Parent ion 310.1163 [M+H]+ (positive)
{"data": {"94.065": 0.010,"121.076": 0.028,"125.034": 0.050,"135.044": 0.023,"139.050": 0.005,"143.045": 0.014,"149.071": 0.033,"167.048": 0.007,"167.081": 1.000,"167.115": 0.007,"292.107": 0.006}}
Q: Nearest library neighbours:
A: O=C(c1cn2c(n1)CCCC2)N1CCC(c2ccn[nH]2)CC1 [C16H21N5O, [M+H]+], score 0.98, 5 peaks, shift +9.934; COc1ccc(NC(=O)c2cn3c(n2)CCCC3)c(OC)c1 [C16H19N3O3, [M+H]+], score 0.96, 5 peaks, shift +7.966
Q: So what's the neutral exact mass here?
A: 309.1089
Q: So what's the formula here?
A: C15H14F3N3O
Q: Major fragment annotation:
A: 149.071 C8H9N2O+
Q: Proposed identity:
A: N-[4-(TRIFLUOROMETHYL)PHENYL]-5H,6H,7H,8H-IMIDAZO[1,2-A]PYRIDINE-2-CARBOXAMIDE
Q: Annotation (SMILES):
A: O=C(Nc1ccc(C(F)(F)F)cc1)c1cn2c(n1)CCCC2
Q: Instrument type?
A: Orbitrap ID-X
Q: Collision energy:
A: 60% (normalized)
